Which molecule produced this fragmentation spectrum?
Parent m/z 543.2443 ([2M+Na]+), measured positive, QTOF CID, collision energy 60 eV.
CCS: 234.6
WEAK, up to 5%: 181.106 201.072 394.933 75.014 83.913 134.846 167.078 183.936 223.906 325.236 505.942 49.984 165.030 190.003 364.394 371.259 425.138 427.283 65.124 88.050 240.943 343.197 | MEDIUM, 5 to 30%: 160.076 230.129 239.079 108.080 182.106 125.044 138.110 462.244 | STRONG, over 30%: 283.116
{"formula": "C13H16N4O2", "smiles": "c1cc(OC)ccc1-n1cc(CN(C)C(C)=O)nn1"}
